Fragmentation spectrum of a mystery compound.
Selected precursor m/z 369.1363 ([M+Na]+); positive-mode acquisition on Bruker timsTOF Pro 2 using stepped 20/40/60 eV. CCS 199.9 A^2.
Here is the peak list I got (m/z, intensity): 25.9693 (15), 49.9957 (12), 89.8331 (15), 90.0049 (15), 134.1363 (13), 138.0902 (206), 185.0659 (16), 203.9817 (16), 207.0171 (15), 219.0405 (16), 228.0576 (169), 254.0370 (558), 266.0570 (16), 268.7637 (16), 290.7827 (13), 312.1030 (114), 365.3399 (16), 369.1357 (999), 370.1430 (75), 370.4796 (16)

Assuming [M+Na]+, what neutral mass results? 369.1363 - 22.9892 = 346.1471 Da.
formula_candidates=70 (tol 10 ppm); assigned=C17H22N4O2S; error=+2.1 ppm; rdbe=9
Explaining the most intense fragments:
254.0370 C11H9N3NaOS+, loss of C6H13NO
228.0576 C10H11N3NaS+, loss of C7H11NO2
Interpreted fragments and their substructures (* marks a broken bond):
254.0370 *C(=O)Nc1nnc(-c2cc(C)cc(C)c2)s1
228.0576 *Nc1nnc(-c2cc(C)cc(C)c2)s1
Note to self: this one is Cc1cc(C)cc(-c2nnc(NC(=O)NCC3CCC(O)C3)s2)c1, C17H22N4O2S.
